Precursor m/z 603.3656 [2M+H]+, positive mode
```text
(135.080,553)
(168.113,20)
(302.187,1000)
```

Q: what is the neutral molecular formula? C17H23N3O2
Assign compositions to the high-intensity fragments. 302.187 C17H24N3O2+, 135.080 C9H11O+
SMILES: COc1cc(CNc2nnc(CC3CCCC3)o2)ccc1C
Which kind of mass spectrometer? Bruker timsTOF Pro 2
Which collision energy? 40 eV
CCS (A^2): 255.7
